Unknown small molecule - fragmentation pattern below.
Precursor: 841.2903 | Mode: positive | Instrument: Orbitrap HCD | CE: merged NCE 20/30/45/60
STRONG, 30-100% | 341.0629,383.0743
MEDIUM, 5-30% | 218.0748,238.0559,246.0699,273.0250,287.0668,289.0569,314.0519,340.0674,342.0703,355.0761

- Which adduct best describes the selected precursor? [M+H]+
- What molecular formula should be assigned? C42H45ClN8O7S
- Annotated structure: Cc1sc2c(c1C)C(c1ccc(Cl)cc1)=NC(CC(=O)NCCCCCCCCNC(=O)COc1cccc3c1C(=O)N(C1CCC(=O)NC1=O)C3=O)c1nnc(C)n1-2
- Identify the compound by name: dBET6
